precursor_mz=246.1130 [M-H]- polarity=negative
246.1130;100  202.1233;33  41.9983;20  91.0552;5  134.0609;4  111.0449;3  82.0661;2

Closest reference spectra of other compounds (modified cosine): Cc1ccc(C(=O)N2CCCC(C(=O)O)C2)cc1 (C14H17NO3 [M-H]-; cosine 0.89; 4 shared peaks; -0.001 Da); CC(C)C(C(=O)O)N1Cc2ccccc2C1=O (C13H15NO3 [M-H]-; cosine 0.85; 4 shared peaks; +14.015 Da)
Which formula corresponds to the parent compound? C14H17NO3
Losses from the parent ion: CO2 (carbon dioxide) to 202.1233
Q: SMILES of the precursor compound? Cc1cccc(C(=O)NC2CCC(C(=O)O)C2)c1
Name: 3-(3-methylbenzamido)cyclopentane-1-carboxylic acid
Which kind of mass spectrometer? Orbitrap ID-X, MSn scans merged into one pseudo-MS2
Collision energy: NCE 20/40/45/60 merged
